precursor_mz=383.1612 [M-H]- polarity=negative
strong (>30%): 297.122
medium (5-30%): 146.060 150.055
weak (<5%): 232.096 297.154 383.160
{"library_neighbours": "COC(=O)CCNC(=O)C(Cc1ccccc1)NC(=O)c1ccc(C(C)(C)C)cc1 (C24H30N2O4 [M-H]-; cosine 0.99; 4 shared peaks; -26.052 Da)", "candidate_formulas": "C21H24N2O5 (-0.1 ppm), C14H27ClF2N6S (+2.7 ppm), C18H25FN2O6 (-3.1 ppm), C11H26Cl2N10O (+4.3 ppm); 46 CHNOPSFCl formulas within 5 ppm", "formula": "C21H24N2O5", "groups": "ester, amide, methoxy, benzene ring", "smiles": "COC(=O)CCNC(=O)C(Cc1ccccc1)NC(=O)c1ccc(OC)cc1", "instrument": "Orbitrap ID-X", "collision_energy": "15% (normalized)"}
